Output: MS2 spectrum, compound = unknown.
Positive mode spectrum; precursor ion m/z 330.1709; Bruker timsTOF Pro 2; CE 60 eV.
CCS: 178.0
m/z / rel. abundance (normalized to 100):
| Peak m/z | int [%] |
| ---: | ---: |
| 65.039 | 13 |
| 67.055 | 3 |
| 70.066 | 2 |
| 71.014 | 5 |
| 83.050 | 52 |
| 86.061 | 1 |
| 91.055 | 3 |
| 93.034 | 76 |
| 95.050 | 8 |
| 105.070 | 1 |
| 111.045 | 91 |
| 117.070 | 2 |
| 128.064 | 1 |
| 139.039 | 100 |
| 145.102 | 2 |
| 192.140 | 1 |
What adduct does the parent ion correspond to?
[M+H]+
What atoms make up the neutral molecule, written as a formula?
C19H23NO4
Groups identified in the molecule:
carboxylic acid; alcohol; tertiary amine; benzene ring; piperidine; furan
Identify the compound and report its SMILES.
Cc1cc(CN2CCC(c3ccccc3)C(CO)C2)oc1C(=O)O
